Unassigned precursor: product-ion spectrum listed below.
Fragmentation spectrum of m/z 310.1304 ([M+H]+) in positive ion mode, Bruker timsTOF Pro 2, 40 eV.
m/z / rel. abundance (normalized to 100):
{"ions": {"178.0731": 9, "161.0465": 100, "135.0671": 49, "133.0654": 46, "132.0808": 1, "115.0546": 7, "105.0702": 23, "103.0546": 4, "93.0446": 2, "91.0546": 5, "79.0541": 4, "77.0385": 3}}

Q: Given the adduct [M+H]+, what is the neutral mass? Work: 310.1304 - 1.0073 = 309.1231 Da.
Taking C16H15N5O2 from the 32 candidates at 10 ppm (+1.8 ppm error, RDBE 12).
Assign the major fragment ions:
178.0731 C7H8N5O+, loss of C9H8O
161.0465 C7H5N4O+, loss of C9H11NO
135.0671 C6H7N4+, loss of C10H9NO2
133.0654 C9H9O+, loss of C7H7N5O
105.0702 C8H9+, loss of C8H7N5O2
We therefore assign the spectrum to O=C(Nc1nc2ccccn2n1)NC1c2ccccc2CC1O, a compound of formula C16H15N5O2.
